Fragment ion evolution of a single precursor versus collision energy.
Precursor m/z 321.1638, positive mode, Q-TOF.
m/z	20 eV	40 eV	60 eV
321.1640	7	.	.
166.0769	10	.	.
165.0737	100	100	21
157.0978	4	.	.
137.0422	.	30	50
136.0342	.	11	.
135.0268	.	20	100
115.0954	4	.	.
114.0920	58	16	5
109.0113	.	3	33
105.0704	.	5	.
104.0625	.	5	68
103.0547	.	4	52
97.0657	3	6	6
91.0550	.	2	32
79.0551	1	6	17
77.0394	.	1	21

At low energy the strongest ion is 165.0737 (C10H13S+), but at high energy 135.0268 (C8H7S+) outgrows it.
Q: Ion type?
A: [M+H]+
Q: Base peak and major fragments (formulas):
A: 165.0737 C10H13S+, 137.0422 C8H9S+, 136.0342 C8H8S+, 135.0268 C8H7S+, 114.0920 C6H12NO+, 109.0113 C6H5S+, 104.0625 C8H8+, 103.0547 C8H7+
Q: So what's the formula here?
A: C17H24N2O2S
Q: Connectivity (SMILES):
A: CCSc1ccc(C(C)NC(=O)NC2CC3CCC2O3)cc1
Q: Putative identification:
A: 1-{1-[4-(ethylsulfanyl)phenyl]ethyl}-3-{7-oxabicyclo[2.2.1]heptan-2-yl}urea
